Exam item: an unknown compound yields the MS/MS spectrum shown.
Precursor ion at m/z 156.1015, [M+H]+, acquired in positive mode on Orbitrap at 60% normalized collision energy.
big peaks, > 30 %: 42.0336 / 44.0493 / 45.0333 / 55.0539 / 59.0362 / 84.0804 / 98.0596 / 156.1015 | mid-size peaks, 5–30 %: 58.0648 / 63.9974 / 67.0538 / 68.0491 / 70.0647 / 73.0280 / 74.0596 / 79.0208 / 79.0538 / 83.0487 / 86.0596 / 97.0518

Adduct [M+H]+ -> M = 156.1015 - 1.0073 = 155.0942 Da
Lone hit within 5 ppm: C8H13NO2; error -2.6 ppm; RDBE 3.
Explaining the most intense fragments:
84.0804 C5H10N+, loss of C3H4O2; tetrahydropyridinium (piperidine type)
55.0539 C4H7+, loss of C4H7NO2
45.0333 C2H5O+, loss of C6H9NO
44.0493 C2H6N+, loss of C6H8O2
42.0336 C2H4N+, loss of C6H10O2
The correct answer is Scopine, C8H13NO2, SMILES CN1C2CC(O)CC1C1OC12.
State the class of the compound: Oxazinanes / Morpholines
